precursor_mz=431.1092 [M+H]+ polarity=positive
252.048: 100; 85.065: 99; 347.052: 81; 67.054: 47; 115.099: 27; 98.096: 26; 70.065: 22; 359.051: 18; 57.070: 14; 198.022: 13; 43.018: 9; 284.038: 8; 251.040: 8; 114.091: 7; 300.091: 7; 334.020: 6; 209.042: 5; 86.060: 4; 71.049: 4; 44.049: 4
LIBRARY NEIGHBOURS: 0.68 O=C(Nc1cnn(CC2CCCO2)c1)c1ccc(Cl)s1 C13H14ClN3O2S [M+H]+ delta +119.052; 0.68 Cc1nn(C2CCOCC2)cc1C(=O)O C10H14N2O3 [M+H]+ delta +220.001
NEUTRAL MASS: 430.1021
FORMULA: C21H22N2O4S2
PRECURSOR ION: C21H23N2O4S2+
FRAGMENTS: 347.052 C16H15N2O3S2+, 252.048 C15H10NOS+, 115.099 C6H13NO+, 85.065 C5H9O+, 67.054 C5H7+
DIAGNOSTIC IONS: 57.070 = butyl cation
RDBE: 12
CLASS: Benzene and substituted derivatives / Benzenesulfonamides
SMILES: CN(CC1CCCO1)S(=O)(=O)c1ccc(C(=O)Nc2ccc3sccc3c2)cc1
INSTRUMENT: Orbitrap ID-X
COLLISION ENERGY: NCE 30%
